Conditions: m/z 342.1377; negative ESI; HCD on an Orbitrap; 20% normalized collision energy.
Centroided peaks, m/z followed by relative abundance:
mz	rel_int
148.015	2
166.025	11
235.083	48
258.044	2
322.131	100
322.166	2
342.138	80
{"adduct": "[M-H]-", "neutral_mass": "343.1456", "precursor_ion": "C14H18F2N5O3-", "formula": "C14H19F2N5O3", "rdbe": "7", "smiles": "O=C(Cn1cc(NC(=O)N2CCC(F)(F)C2)cn1)N1CCOCC1"}
